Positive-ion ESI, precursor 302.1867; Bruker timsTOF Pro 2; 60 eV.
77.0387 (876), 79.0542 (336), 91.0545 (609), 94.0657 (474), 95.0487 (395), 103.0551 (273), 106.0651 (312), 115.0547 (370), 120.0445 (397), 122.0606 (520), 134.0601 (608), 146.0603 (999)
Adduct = [M+H]+
Neutral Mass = 301.1790
Formula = C17H23N3O2
Precursor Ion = C17H24N3O2+
Smiles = CC(C)Cc1noc(CNc2ccccc2OCC2CC2)n1
